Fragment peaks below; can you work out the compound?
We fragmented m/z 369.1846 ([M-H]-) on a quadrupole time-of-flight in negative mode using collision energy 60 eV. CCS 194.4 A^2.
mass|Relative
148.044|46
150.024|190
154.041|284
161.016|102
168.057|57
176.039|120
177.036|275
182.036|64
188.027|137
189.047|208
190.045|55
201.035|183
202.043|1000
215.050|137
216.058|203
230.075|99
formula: C19H23FN6O
smiles: COc1cc2c(NC3CCCN(c4cc(C)nn4C)C3)ncnc2cc1F
name: N-[1-(1,3-dimethyl-1H-pyrazol-5-yl)piperidin-3-yl]-7-fluoro-6-methoxyquinazolin-4-amine
